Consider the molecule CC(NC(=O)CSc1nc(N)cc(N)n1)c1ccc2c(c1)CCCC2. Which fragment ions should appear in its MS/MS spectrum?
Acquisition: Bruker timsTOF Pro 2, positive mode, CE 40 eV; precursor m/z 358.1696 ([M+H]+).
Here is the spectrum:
tall at m/z 117.0705 [C9H9+], 155.0393 [C5H7N4S+], 159.1175 [C12H15+], 183.0340 [C6H7N4OS+].
medium at m/z 131.0861 [C10H11+].
short at m/z 126.0126 [C4H4N3S+], 185.0312 [C11H7NS+].
Collision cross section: 195.3
